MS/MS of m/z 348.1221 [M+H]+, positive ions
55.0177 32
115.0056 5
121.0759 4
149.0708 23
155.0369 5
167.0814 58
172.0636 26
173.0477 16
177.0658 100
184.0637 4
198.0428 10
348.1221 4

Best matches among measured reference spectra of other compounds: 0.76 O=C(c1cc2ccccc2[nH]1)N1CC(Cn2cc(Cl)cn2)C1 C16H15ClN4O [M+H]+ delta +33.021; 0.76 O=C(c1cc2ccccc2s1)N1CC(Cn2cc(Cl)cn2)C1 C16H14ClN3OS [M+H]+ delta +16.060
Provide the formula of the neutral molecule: C16H18ClN5O2
The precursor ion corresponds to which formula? C16H19ClN5O2+
Assigned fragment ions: 198.0428 C8H9ClN3O+; 177.0658 C9H9N2O2+; 172.0636 C7H11ClN3+; 155.0369 C7H8ClN2+; 149.0708 C8H9N2O+; 121.0759 C7H9N2+; 115.0056 C4H4ClN2+; 55.0177 C3H3O+
Best-matching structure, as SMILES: O=C(Cn1cnc(C2CC2)cc1=O)N1CC(Cn2cc(Cl)cn2)C1
Instrument: Orbitrap ID-X
Energy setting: NCE 45
